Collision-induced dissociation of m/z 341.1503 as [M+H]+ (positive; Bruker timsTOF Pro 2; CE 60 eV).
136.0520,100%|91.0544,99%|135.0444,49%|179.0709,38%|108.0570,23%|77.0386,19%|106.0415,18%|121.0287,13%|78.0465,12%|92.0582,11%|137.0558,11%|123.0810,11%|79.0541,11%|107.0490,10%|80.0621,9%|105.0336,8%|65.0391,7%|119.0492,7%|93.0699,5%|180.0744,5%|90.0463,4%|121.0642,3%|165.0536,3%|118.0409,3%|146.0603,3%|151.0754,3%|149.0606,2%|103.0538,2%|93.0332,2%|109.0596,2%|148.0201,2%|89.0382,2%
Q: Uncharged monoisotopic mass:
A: 340.1423
Q: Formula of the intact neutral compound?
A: C19H20N2O4
Q: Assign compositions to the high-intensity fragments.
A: 179.0709 C10H11O3+, 136.0520 C8H8O2+, 135.0444 C8H7O2+, 108.0570 C7H8O+, 91.0544 C7H7+
Q: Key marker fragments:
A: 135.0444 = methylenedioxybenzyl or methoxybenzoyl; 105.0336 = benzoyl; 91.0544 = benzyl/tropylium; 77.0386 = phenyl
Q: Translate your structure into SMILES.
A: N1CCc2cc(NC(=O)c3ccc(OC)c(OC)c3C)ccc2C1=O
